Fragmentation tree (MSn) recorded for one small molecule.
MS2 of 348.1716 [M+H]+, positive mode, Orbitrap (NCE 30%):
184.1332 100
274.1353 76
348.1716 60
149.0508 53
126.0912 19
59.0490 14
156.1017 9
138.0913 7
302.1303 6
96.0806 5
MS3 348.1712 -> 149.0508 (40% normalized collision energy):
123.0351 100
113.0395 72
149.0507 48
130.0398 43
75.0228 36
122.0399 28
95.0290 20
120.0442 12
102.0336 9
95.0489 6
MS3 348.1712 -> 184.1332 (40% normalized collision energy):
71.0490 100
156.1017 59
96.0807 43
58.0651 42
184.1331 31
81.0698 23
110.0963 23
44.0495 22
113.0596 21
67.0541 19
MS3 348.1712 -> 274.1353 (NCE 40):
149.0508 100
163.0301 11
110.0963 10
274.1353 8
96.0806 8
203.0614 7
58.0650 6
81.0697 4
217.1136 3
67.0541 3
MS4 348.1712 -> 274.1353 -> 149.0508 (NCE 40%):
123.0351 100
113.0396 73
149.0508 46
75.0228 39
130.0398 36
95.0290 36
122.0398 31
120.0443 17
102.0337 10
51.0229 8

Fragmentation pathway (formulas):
C18H23FN3O3+ -(C10H17NO3)-> C8H6FN2+
C18H23FN3O3+ -(C8H5FN2O)-> C10H18NO2+
C18H23FN3O3+ -(C3H6O2)-> C15H17FN3O+ -(C7H11NO)-> C8H6FN2+
Best-fit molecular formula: C18H22FN3O3. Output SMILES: CCOCC(=O)N1CCCC(Cc2nc(-c3ccccc3F)no2)C1.
